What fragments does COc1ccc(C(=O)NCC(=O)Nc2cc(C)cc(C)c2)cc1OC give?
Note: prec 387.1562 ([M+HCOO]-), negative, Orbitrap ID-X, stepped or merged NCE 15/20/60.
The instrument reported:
s [>30%]:
120.0813 [C8H10N-]	341.1502 [C19H21N2O4-]
m [5-30%]:
123.0082	150.0316 [C8H6O3-]	178.0503 [C9H8NO3-]	190.0140	205.0374 [C10H7NO4-]	220.0609 [C11H10NO4-]
